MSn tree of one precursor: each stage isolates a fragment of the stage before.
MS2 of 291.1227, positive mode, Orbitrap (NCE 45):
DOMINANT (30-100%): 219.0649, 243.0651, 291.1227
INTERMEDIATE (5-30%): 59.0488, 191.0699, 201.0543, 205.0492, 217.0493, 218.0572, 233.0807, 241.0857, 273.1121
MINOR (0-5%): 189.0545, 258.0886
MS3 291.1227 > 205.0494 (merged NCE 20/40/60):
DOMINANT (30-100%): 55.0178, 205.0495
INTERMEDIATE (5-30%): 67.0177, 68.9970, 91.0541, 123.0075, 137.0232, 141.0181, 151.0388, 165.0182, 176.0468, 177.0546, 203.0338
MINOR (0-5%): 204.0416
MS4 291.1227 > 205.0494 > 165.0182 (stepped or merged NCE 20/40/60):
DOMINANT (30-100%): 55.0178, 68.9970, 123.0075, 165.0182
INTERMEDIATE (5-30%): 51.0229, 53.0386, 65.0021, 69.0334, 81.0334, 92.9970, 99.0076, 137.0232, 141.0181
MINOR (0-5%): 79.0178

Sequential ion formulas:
C16H19O5+ -(C5H10O)-> C11H9O4+ -(C3H4)-> C8H5O4+
Adduct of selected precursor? [M+H]+. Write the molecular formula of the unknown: C16H18O5. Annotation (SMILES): OC(C)(C)C1Cc2c(cc3oc(C)cc(=O)c3c2OC)O1. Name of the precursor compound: 5-O-Methylvisamminol. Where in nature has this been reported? Saposhnikovia divaricata.
